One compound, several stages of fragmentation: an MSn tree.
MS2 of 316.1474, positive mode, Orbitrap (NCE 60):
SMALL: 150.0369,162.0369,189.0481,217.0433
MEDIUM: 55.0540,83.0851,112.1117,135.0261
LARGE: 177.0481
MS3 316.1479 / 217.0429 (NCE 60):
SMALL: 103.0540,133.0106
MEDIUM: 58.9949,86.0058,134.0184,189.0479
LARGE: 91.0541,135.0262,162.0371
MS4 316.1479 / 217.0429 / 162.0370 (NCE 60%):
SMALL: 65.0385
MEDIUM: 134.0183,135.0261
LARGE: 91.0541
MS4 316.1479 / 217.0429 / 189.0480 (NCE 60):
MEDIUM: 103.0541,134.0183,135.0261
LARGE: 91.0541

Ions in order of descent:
C17H22N3OS+, minus C6H13N gives C11H9N2OS+, minus C2HNO gives C9H8NS+
C17H22N3OS+, minus C6H13N gives C11H9N2OS+, minus CO gives C10H9N2S+
{"adduct": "[M+H]+", "formula": "C17H21N3OS", "smiles": "O=C(CNC1CCCCC1)Nc1nc(-c2ccccc2)cs1"}
